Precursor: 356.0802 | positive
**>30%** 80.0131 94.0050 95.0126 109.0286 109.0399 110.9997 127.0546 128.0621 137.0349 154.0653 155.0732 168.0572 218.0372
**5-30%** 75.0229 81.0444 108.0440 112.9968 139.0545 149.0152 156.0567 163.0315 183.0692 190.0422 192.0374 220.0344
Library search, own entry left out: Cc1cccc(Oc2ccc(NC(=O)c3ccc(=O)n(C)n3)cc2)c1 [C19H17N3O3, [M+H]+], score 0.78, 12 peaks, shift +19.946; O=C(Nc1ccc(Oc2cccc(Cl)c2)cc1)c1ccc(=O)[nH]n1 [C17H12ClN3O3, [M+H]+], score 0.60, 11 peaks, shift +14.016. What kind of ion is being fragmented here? [M+H]+. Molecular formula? C18H14ClN3O3. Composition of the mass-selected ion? C18H15ClN3O3+. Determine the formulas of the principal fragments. 218.0372 C12H9ClNO+, 155.0732 C11H9N+, 137.0349 C6H5N2O2+, 110.9997 C6H4Cl+, 109.0399 C5H5N2O+. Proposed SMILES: Cn1nc(C(=O)Nc2ccc(Oc3ccccc3Cl)cc2)ccc1=O. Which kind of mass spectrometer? Bruker timsTOF Pro 2. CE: 60 eV. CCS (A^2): 188.8.
